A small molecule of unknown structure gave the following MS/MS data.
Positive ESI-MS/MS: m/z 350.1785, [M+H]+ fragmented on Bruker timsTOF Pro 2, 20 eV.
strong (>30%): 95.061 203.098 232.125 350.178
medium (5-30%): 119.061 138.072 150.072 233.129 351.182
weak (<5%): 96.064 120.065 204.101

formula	C20H20FN5
smiles	Cc1n[nH]cc1CNC(Cn1cnc2ccccc21)c1ccc(F)cc1
name	[2-(1H-1,3-benzodiazol-1-yl)-1-(4-fluorophenyl)ethyl][(3-methyl-1H-pyrazol-4-yl)methyl]amine
